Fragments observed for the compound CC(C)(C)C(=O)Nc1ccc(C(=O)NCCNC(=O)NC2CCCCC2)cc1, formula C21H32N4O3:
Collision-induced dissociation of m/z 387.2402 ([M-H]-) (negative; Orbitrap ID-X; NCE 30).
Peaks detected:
245.1287:5[C14H17N2O2-] 262.1549:100[C14H20N3O2-] 288.1347:9[C15H18N3O3-] 387.2391:12[C21H31N4O3-]
